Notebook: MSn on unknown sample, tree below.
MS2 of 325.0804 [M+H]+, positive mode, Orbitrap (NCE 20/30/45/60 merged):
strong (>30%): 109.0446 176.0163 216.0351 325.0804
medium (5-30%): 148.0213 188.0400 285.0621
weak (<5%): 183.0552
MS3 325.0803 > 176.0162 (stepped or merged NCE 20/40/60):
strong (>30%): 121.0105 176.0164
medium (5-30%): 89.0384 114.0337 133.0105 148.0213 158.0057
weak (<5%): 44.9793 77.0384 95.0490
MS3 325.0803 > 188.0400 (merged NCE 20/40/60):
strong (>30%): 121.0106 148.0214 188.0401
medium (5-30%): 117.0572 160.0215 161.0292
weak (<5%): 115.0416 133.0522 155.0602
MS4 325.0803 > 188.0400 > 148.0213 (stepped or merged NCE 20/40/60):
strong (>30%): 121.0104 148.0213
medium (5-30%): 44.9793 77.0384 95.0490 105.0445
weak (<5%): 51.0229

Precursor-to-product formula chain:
C18H14FN2OS+ -(C9H8FN)-> C9H6NOS+
C18H14FN2OS+ -(C8H6FO)-> C10H8N2S+ -(C2H2N)-> C8H6NS+
Question: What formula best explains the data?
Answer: C18H13FN2OS
Question: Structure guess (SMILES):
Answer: N#CCSc1nccc2c(OCc3ccc(F)cc3)cccc12
